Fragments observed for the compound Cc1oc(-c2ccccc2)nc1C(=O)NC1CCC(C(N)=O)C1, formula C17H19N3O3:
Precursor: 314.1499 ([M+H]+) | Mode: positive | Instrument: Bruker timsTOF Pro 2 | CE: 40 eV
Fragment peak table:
116.050 466 [C8H6N+]; 144.045 173 [C9H6NO+]; 152.071 31; 158.061 227 [C10H8NO+]; 185.071 40 [C11H9N2O+]; 186.056 999 [C11H8NO2+]
CCS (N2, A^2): 177.6
